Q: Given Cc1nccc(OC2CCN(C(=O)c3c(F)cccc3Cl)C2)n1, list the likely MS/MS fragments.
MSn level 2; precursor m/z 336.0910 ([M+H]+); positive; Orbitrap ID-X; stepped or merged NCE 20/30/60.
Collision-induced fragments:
1) 42.0337; 2 C2H4N+
2) 70.0285; 22 C3H4NO+
3) 111.0551; 89 C5H7N2O+
4) 156.9850; 100 C7H3ClFO+
5) 226.0432; 34 C11H10ClFNO+
6) 336.0905; 8 C16H16ClFN3O2+
